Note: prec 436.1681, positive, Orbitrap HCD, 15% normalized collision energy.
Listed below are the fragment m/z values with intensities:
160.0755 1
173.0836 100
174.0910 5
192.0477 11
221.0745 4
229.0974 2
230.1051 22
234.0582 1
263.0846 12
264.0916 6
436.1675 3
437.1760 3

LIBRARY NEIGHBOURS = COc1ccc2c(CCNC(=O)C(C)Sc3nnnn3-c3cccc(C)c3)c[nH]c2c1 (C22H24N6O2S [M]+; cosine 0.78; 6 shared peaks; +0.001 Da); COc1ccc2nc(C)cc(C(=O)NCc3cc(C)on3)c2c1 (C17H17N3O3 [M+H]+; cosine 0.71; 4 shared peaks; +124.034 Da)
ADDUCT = [M]+
CANDIDATE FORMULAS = C22H24N6O2S (+1.2 ppm), C21H28F4O3S (-2.0 ppm), C29H24O4 (+2.7 ppm), C27H21FN4O (-3.0 ppm); 99 CHNOPSFCl formulas within 5 ppm
FORMULA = C22H24N6O2S
PRECURSOR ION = C22H24N6O2S+
CLASS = Organoheterocyclic compounds > Azoles > Tetrazoles
SMILES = CCc1ccccc1-n1nnnc1SCC(=O)NCCc1c[nH]c2cc(OC)ccc12
